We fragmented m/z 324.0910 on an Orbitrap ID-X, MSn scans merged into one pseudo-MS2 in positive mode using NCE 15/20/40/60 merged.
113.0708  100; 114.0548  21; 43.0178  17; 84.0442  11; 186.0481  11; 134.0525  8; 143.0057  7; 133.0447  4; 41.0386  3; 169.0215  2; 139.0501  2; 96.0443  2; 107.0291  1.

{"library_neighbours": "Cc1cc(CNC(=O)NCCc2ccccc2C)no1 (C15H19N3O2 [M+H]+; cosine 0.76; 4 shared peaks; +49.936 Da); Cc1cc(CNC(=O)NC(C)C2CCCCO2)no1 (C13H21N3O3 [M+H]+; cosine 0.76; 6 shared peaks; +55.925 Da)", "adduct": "[M+H]+", "candidate_formulas": "C15H15ClFN3O2 (+0.1 ppm), C16H13N5OS (-1.1 ppm), C12H19Cl2F4N (+2.0 ppm), C13H19F2NO2S2 (+3.7 ppm), C9H19F2NO7S (-4.0 ppm); 32 CHNOPSFCl formulas within 5 ppm", "formula": "C15H15ClFN3O2", "smiles": "Cc1cc(CNC(=O)NC2CC2c2ccc(Cl)c(F)c2)no1"}
